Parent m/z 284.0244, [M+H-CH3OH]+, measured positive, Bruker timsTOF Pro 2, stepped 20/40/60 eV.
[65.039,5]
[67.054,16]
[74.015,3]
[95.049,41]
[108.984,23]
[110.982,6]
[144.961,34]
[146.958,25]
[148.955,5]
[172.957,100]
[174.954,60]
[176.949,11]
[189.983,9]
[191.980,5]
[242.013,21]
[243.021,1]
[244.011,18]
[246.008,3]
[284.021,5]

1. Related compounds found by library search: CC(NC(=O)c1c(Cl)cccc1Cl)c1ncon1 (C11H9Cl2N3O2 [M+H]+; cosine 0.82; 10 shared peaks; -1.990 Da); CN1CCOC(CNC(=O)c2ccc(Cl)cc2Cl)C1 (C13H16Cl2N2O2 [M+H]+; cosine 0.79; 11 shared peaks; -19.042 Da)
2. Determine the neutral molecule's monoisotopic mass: 315.0429
3. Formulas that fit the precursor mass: C10H10FN5O4S (-1.3 ppm), C14H15Cl2NO3 (+1.4 ppm), C10H16ClFNO5P (-1.7 ppm), C11H6FN9S (-5.6 ppm), C10H19ClNO4PS (-8.7 ppm); 70 CHNOPSFCl formulas within 10 ppm
4. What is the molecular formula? C14H15Cl2NO3
5. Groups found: ester, amide, methoxy, benzene ring, aryl chloride
6. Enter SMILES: C(C(=O)OC)C(NC(=O)c1cccc(Cl)c1Cl)C1CC1
7. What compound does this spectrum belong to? methyl 3-cyclopropyl-3-[(2,3-dichlorophenyl)formamido]propanoate
